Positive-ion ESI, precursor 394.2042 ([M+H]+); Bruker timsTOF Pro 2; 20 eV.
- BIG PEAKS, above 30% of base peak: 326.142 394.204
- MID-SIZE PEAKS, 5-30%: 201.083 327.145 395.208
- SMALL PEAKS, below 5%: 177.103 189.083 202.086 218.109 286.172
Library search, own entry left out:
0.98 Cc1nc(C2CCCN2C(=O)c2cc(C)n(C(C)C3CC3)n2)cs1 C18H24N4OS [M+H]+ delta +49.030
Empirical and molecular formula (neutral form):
C22H24FN5O
Predicted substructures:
amide; benzene ring; imidazole; pyrazole; aryl fluoride
Output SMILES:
Cc1cc(C(=O)N2CCc3c(ncn3-c3ccc(F)cc3)C2)nn1C(C)C1CC1
